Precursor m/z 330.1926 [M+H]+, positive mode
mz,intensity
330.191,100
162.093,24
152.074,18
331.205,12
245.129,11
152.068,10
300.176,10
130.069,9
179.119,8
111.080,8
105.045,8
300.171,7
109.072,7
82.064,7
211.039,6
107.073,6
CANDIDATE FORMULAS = C17H23N5O2 (+0.5 ppm), C9H27N7O4S (+2.4 ppm), C15H28N3O3P (-4.6 ppm), C14H27N5O2S (-9.8 ppm); 26 CHNOPSFCl formulas within 10 ppm
FORMULA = C17H23N5O2
NAME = 1-[3-methyl-5-(propan-2-yl)-1,2-oxazole-4-carbonyl]-4-(pyridazin-3-yl)-1,4-diazepane
SMILES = Cc1noc(C(C)C)c1C(=O)N1CCCN(c2cccnn2)CC1
INSTRUMENT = Bruker timsTOF Pro 2
COLLISION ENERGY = 20/40/60 eV combined
CCS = 173.8
